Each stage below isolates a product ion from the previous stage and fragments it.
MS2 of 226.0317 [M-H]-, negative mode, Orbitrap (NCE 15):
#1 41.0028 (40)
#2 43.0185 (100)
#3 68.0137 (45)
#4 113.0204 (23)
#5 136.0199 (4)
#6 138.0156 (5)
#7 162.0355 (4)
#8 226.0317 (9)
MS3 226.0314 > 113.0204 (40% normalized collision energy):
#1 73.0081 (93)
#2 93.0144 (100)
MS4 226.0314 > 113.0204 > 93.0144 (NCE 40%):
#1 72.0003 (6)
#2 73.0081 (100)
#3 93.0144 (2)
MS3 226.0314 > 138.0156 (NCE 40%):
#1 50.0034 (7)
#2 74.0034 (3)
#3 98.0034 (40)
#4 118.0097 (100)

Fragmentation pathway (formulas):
C10H6F2NO3- -(C4H3NO3)-> C6H3F2- -(FH)-> C6H2F-
C10H6F2NO3- -(C3H4O3)-> C7H2F2N-
Q: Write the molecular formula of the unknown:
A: C10H7F2NO3
Q: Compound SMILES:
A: c1(F)ccc(F)c(C2=NOC(C(=O)O)C2)c1
